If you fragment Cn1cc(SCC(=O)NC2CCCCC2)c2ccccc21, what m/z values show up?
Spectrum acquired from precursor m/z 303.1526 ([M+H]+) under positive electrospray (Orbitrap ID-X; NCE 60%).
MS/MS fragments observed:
55.054   6
60.044   9
83.085   9
100.112   4
118.065   5
131.073   4
132.081   3
162.037   100
